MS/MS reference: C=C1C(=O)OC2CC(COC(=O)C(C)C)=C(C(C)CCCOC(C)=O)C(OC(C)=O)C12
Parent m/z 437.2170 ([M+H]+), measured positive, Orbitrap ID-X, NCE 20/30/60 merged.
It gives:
- 71.049 (15)
- 91.054 (17)
- 105.070 (15)
- 117.070 (13)
- 129.070 (20)
- 131.085 (15)
- 141.070 (24)
- 142.078 (17)
- 143.086 (14)
- 145.065 (15)
- 153.070 (15)
- 155.085 (40)
- 157.101 (19)
- 168.093 (30)
- 183.117 (100)
- 201.127 (31)
- 211.112 (18)
- 229.123 (89)
- 247.133 (92)
- 307.154 (44)
